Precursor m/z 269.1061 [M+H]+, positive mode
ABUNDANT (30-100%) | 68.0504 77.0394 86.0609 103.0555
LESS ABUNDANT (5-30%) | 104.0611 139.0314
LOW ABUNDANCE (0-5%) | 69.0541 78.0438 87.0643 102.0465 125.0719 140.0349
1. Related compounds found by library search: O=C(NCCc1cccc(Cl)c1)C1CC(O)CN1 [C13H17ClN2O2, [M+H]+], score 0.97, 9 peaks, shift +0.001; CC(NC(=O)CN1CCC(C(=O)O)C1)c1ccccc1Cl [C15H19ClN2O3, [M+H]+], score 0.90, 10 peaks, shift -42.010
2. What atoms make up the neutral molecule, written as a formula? C13H17ClN2O2
3. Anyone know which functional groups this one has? amide; alcohol; secondary amine; benzene ring; pyrrolidine; aryl chloride
4. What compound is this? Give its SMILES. O=C(NCCc1ccccc1Cl)C1CC(O)CN1
5. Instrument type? Bruker timsTOF Pro 2
6. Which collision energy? 60 eV
7. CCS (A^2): 159.4
